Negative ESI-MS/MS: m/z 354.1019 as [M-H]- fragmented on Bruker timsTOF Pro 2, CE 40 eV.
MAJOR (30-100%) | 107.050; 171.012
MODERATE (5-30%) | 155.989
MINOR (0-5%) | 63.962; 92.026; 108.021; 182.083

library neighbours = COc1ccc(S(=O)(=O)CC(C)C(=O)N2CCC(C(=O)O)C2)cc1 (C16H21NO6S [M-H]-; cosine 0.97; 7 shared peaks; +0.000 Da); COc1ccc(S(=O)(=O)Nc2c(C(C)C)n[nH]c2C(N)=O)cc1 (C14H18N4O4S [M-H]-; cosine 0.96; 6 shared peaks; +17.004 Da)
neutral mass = 355.1090
candidate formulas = C10H20F3NO9 (+0.5 ppm), C16H21NO6S (+0.6 ppm), C8H17F4N5O6 (-6.5 ppm), C12H23ClN3O5P (+7.9 ppm); 83 CHNOPSFCl formulas within 10 ppm
formula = C16H21NO6S
rdbe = 7
groups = carboxylic acid, amide, sulfone, methoxy, benzene ring, pyrrolidine
smiles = COc1ccc(S(=O)(=O)CC(C)C(=O)N2CCCC2C(=O)O)cc1
